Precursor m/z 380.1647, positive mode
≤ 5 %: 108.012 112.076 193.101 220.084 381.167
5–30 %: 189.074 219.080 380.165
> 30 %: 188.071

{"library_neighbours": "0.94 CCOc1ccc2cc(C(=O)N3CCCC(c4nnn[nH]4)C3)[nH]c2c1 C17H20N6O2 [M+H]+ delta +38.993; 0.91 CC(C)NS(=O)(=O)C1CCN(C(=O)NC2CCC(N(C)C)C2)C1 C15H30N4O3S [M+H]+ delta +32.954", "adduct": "[M+H]+", "formula": "C18H25N3O4S", "precursor_ion": "C18H26N3O4S+", "smiles": "CCOc1ccc2cc(C(=O)N3CCC(CNS(C)(=O)=O)CC3)[nH]c2c1", "instrument": "Bruker timsTOF Pro 2", "collision_energy": "20 eV", "ccs": "190.7"}
